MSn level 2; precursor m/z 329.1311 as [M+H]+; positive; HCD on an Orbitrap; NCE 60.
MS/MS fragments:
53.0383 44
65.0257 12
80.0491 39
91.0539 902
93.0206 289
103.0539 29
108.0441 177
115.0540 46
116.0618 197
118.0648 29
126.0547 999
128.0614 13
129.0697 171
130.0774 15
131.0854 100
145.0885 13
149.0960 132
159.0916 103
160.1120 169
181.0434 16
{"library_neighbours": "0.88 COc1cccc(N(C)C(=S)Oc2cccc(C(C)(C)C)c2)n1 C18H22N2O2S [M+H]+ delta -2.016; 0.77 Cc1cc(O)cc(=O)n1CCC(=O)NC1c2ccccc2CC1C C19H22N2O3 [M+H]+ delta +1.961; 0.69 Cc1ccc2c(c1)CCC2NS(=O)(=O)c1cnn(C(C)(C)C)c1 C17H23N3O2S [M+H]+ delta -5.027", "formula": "C18H20N2O2S", "precursor_ion": "C18H21N2O2S+", "fragments": "129.0697 C10H9+, 116.0618 C9H8+, 108.0441 C6H6NO+, 93.0206 C5H3NO+, 91.0539 C7H7+", "diagnostic_ions": "91.0539 = benzyl/tropylium", "smiles": "COc1cccc(N(C)C(=S)Oc2ccc3c(c2)CCCC3)n1", "name": "Liranaftate"}
